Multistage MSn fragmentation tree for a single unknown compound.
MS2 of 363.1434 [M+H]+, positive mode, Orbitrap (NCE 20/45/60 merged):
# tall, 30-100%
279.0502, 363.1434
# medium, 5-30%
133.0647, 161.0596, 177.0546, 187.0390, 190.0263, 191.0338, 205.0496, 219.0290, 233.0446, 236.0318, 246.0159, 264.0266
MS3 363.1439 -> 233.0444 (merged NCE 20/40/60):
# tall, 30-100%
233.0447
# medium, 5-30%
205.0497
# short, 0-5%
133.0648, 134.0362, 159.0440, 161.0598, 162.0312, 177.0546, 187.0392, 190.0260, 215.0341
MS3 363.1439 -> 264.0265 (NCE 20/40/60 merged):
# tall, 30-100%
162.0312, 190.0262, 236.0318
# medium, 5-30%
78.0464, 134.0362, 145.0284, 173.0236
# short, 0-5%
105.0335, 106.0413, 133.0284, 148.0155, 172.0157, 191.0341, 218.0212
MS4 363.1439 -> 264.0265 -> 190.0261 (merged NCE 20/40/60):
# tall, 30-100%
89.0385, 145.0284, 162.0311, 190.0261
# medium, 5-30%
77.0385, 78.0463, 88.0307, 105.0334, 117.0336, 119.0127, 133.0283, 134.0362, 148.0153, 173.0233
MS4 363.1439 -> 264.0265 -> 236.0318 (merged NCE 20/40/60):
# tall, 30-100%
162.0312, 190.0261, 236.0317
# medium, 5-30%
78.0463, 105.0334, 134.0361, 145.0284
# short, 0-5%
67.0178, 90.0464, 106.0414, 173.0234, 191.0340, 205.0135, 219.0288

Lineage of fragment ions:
C19H23O7+ -(C7H14O2)-> C12H9O5+
C19H23O7+ -(C7H15)-> C12H8O7+ -(C2H2O3)-> C10H6O4+
C19H23O7+ -(C7H15)-> C12H8O7+ -(CO)-> C11H8O6+
FORMULA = C19H22O7
SMILES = CCCCCCOC(=O)c1cc(=O)c(O)c2c(O)c(O)c(OC)cc2c1
NAME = CU-CPT22
